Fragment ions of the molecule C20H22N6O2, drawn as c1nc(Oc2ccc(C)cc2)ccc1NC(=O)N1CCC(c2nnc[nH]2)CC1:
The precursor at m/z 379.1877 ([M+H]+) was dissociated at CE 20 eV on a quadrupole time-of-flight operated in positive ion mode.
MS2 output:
153.114 (357, C7H13N4+), 179.093 (117, C8H11N4O+), 201.103 (92, C12H13N2O+), 227.082 (999, C13H11N2O2+), 379.188 (64, C20H23N6O2+)
